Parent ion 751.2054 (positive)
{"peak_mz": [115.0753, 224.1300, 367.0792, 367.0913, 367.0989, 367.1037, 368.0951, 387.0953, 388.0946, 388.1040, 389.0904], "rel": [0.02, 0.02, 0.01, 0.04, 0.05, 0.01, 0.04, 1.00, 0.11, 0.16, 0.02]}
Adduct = [2M+Na]+
Neutral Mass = 364.1068
Formula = C15H19F3N2O3S
Smiles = CCC(=O)N1CCC(Nc2ccc(S(C)(=O)=O)cc2C(F)(F)F)C1
Instrument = Bruker timsTOF Pro 2
Collision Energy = stepped 20/40/60 eV
Ccs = 245.1
